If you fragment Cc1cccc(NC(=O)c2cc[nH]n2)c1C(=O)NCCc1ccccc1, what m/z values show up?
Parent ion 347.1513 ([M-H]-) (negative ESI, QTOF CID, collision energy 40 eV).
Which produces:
Small peaks (<5%) at m/z 150.0553 198.0684 [C11H8N3O-] 110.0347 [C4H4N3O-].
Mid-size peaks (5-30%) at m/z 131.0605 [C8H7N2-] 197.0725 130.0658 [C9H8N-] 106.0650 [C7H8N-].
Big peaks (>30%) at m/z 225.0776 [C12H9N4O-] 175.0508 [C9H7N2O2-].
CCS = 207.9
